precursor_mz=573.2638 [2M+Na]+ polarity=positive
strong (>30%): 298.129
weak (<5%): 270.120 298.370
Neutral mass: 275.1382. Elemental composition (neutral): C13H17N5O2. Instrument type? Bruker timsTOF Pro 2. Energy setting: 20 eV. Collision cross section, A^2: 262.8.
